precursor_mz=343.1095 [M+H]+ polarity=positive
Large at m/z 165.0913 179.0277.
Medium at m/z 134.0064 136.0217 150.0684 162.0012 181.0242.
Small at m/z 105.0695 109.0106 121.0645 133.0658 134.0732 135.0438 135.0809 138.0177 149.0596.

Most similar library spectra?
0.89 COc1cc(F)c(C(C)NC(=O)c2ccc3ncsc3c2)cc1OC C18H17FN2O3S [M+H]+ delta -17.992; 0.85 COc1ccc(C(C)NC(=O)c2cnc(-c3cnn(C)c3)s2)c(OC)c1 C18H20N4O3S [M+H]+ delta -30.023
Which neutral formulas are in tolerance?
C11H15FN8O2S (-0.1 ppm), C15H22ClF3OS (-2.9 ppm), C10H19FN4O6S (+3.8 ppm), C18H18N2O3S (-4.6 ppm), C18H15F5O (-6.1 ppm); 90 CHNOPSFCl formulas within 10 ppm
Suggest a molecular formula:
C18H18N2O3S
Peak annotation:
179.0277 C8H7N2OS+; 165.0913 C10H13O2+; 136.0217 C7H6NS+
In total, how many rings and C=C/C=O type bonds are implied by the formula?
11
Which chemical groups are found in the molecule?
amide, methoxy, benzene ring, thiazole
Any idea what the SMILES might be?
COc1ccc(C(C)NC(=O)c2ccc3ncsc3c2)cc1OC
MS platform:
Bruker timsTOF Pro 2
Which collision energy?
40 eV
Collision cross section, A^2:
191.9
